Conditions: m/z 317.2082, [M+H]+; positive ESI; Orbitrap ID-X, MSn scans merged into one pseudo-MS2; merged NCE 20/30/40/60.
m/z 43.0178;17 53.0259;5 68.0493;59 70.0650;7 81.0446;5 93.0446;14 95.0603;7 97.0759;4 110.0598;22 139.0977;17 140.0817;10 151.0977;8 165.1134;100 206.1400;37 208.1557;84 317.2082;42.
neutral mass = 316.2012
formula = C16H24N6O
fragments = 208.1557 C10H18N5+; 165.1134 C8H13N4+; 68.0493 C4H6N+
smiles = Cc1noc(C)c1CN1CCN(c2nccc(N(C)C)n2)CC1
